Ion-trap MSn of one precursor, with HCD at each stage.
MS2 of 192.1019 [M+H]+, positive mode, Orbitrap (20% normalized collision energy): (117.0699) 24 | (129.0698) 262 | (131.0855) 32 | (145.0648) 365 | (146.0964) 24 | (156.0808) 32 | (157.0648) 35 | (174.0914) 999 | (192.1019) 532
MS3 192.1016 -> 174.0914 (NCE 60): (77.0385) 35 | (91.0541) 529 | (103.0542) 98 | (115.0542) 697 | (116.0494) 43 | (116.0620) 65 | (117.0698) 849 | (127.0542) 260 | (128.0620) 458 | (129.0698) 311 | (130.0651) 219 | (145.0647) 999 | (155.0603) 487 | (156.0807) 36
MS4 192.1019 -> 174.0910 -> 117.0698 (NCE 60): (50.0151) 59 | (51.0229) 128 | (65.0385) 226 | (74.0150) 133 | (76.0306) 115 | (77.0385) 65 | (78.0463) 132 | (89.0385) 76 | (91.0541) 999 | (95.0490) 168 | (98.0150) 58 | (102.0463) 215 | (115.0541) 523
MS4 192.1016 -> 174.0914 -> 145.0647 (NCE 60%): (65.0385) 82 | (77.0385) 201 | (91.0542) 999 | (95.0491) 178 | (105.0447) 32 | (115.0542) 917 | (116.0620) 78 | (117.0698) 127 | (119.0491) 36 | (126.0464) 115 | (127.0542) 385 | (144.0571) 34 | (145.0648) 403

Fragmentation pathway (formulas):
C11H14NO2+ -(H2O)-> C11H12NO+ -(C2H3NO)-> C9H9+
C11H14NO2+ -(H2O)-> C11H12NO+ -(CH3N)-> C10H9O+
State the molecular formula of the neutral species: C11H13NO2. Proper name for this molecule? (3S,4R)-4-phenylpyrrolidine-3-carboxylic acid. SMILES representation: O=C(O)C1CNCC1c1ccccc1.
